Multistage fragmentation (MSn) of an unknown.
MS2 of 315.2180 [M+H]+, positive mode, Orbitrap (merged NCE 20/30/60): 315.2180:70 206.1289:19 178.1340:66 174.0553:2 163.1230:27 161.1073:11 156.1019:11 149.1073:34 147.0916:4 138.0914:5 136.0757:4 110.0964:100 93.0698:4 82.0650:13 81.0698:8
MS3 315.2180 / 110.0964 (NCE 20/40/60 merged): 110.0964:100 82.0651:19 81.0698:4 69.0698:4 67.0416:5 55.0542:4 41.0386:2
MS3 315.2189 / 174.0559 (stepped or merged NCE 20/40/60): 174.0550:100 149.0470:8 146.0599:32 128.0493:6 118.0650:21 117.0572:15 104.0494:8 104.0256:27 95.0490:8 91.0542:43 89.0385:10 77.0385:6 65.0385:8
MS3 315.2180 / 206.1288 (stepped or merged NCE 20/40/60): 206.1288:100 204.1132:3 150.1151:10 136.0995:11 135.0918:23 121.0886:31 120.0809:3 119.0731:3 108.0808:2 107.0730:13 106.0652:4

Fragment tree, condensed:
C18H27N4O+, minus C11H15N3O gives C7H12N+
C18H27N4O+, minus C7H11N gives C11H16N3O+
What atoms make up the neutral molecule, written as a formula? C18H26N4O
Give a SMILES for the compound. CN(C)c1nccc2c1CN(C(=O)C13CCCC1NCC3)CC2
